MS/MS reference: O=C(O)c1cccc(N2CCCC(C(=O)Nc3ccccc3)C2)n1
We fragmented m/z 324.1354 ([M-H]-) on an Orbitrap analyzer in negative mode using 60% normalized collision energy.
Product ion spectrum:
92.0501;59
93.0453;15
117.0453;2
119.0609;100
